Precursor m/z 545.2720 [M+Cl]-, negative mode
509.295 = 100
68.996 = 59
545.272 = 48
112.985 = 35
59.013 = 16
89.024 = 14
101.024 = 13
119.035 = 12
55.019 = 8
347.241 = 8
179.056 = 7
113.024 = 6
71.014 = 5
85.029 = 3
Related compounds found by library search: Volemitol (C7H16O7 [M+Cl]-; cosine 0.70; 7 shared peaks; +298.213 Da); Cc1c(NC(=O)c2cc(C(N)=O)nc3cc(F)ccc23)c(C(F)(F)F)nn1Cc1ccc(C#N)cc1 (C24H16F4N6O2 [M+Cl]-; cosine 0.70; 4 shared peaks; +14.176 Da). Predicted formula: C24H46O11. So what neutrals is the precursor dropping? ClH (hydrogen chloride) to 509.295. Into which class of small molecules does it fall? Fatty acyl glycosides. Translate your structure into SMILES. CCCCCCCCCCCCOC1OC(CO)C(OC2OC(CO)C(O)C(O)C2O)C(O)C1O. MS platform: Orbitrap ID-X, MSn scans merged into one pseudo-MS2. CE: stepped or merged NCE 20/30/40/60.
